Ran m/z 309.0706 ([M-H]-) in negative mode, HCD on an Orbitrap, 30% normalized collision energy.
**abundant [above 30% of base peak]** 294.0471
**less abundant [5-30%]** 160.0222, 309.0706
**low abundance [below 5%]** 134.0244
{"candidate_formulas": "C17H11F5 (-0.7 ppm), C17H14N2O2S (+0.9 ppm), C12H17F2O5P (-0.9 ppm), C9H15F5N2O2S (+1.4 ppm), C16H16ClFO3 (+2.2 ppm); 34 CHNOPSFCl formulas within 5 ppm", "formula": "C17H14N2O2S", "precursor_ion": "C17H13N2O2S-", "neutral_losses": "CH3 (a methyl radical) to 294.0471", "rdbe": "12", "smiles": "c1cc(NC(=O)c2ccc(-c3ccsc3)nc2)ccc1OC", "name": "N-(4-METHOXYPHENYL)-6-(THIOPHEN-3-YL)PYRIDINE-3-CARBOXAMIDE"}
